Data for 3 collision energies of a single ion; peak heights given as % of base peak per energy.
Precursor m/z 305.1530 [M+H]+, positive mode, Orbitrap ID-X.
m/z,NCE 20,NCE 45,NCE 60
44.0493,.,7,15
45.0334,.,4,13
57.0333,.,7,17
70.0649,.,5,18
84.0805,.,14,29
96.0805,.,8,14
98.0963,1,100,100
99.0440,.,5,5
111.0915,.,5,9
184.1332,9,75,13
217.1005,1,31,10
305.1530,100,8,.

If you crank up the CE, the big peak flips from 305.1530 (C13H25N2O4S+) to 98.0963 (C6H12N+).
FRAGMENTS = 217.1005 C9H17N2O2S+; 184.1332 C10H18NO2+; 98.0963 C6H12N+; 96.0805 C6H10N+; 84.0805 C5H10N+; 70.0649 C4H8N+; 57.0333 C3H5O+; 45.0334 C2H5O+
FORMULA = C13H24N2O4S
SMILES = O=S(=O)(NC1CCCN(CC2COCCO2)C1)C1CC1
